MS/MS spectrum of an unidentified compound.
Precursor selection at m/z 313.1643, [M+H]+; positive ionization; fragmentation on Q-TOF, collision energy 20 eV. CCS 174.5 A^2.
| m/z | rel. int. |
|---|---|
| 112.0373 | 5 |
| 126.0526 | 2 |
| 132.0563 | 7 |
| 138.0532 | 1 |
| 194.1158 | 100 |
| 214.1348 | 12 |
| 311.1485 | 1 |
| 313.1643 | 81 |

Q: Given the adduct [M+H]+, what is the neutral mass? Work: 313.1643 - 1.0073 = 312.1570 Da.
Mass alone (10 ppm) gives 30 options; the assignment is C15H19F3N4, error +2.7 ppm, RDBE 7.
Assigned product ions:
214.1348 C13H16N3+, loss of C2H4F3N
194.1158 C9H15F3N+, loss of C6H5N3
132.0563 C7H6N3+, loss of C8H14F3N
112.0373 C3H5F3N+, loss of C12H15N3
Candidate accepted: N#Cc1ccc(NCCC2CCN(CC(F)(F)F)CC2)nc1, C15H19F3N4.
